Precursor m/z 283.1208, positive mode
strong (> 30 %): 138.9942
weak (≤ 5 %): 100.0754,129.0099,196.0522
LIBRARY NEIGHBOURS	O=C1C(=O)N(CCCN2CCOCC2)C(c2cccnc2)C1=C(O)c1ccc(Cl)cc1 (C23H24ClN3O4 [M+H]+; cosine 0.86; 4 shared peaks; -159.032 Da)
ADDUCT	[M+H]+
FORMULA	C14H19ClN2O2
PRECURSOR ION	C14H20ClN2O2+
FRAGMENTS	138.9942 C7H4ClO+
NAME	Eprobemide
SMILES	c1cc(Cl)ccc1C(=O)NCCCN1CCOCC1
INSTRUMENT	Orbitrap ID-X
COLLISION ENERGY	60% (normalized)
